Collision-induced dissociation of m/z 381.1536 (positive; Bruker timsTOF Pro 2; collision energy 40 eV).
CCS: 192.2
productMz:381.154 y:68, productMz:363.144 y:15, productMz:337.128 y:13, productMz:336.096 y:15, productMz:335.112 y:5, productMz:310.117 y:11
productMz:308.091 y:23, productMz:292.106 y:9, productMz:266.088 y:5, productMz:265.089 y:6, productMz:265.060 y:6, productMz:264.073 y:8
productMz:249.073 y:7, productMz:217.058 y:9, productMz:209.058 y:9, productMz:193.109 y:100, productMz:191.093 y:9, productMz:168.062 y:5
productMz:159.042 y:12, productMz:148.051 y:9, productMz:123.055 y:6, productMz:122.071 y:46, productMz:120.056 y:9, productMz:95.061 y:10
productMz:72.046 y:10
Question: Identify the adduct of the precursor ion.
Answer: [M+H]+
Question: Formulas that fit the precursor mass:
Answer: C18H19F3N4O2 (+0.8 ppm), C11H19F3N10S (-1.0 ppm), C17H24ClF3N2O2 (-4.0 ppm), C18H31Cl2O2P (+6.4 ppm), C18H25N2O5P (-10.0 ppm); 108 CHNOPSFCl formulas within 10 ppm
Question: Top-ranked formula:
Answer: C18H19F3N4O2
Question: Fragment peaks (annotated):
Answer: 363.144 C18H18F3N4O+, 337.128 C16H16F3N4O+, 336.096 C16H13F3N3O2+, 159.042 C8H6F3+, 122.071 C6H8N3+
Question: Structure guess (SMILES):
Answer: c1cc(C2CN(c3ccc(C(=O)NCC)nn3)CCO2)cc(C(F)(F)F)c1
Question: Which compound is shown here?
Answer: N-ethyl-6-{2-[3-(trifluoromethyl)phenyl]morpholin-4-yl}pyridazine-3-carboxamide
